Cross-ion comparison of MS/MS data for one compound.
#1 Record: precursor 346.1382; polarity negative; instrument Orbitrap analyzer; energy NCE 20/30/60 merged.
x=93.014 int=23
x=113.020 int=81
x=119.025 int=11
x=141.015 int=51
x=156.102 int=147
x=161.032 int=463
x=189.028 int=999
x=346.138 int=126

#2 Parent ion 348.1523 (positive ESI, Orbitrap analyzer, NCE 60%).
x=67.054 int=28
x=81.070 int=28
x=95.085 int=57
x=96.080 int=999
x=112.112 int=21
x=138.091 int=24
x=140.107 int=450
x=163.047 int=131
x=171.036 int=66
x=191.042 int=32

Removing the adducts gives 347.1455 from 346.1382 as [M-H]-, 347.1450 from 348.1523 as [M+H]+.
Molecular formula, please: C15H20F3N3O3. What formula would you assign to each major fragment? from the [M-H]- precursor, 189.028 C7H4F3N2O-; 161.032 C6H4F3N2-; 156.102 C8H14NO2-. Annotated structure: Cn1nc(C(F)(F)F)cc1CC(=O)N1CCCC(CCC(=O)O)C1.
